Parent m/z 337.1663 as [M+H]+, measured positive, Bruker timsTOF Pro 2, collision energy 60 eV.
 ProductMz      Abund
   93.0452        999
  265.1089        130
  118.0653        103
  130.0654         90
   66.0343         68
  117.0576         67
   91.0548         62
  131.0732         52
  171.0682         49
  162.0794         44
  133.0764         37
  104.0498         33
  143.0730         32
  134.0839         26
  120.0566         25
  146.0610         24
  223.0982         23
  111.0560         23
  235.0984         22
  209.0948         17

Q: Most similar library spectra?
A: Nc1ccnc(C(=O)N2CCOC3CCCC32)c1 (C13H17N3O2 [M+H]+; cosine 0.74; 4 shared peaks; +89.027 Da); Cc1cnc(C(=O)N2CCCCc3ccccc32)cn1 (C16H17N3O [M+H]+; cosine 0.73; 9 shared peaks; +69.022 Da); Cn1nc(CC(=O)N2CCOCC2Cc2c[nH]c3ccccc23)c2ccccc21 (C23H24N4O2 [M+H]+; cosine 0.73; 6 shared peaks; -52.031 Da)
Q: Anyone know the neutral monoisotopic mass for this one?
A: 336.1586
Q: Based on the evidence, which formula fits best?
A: C19H20N4O2
Q: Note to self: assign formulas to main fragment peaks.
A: 265.1089 C15H13N4O+, 131.0732 C9H9N+, 130.0654 C9H8N+, 118.0653 C8H8N+, 117.0576 C8H7N+, 93.0452 C5H5N2+, 91.0548 C7H7+, 66.0343 C4H4N+
Q: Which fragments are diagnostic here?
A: 91.0548 = benzyl/tropylium
Q: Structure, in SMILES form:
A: Nc1ccnc(C(=O)Nc2ccc3c(c2)CCC(=O)N3CC2CC2)c1
